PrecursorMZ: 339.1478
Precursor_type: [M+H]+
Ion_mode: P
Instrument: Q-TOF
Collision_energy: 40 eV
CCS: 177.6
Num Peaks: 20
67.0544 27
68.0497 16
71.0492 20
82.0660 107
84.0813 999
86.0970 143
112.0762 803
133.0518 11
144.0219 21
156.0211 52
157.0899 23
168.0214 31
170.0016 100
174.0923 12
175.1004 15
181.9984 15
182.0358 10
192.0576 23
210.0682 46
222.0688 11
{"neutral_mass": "338.1397", "precursor_ion": "C17H24ClN2O3+", "fragments": "170.0016 C7H5ClNO2+, 112.0762 C6H10NO+, 86.0970 C5H12N+, 84.0813 C5H10N+, 82.0660 C5H8N+", "formula": "C17H23ClN2O3", "rdbe": "7", "groups": "urea, benzene ring, aryl chloride", "smiles": "CN(C(=O)Nc1cc(Cl)ccc1OCC1CCOC1)C1CCC1", "name": "1-{5-chloro-2-[(oxolan-3-yl)methoxy]phenyl}-3-cyclobutyl-3-methylurea"}
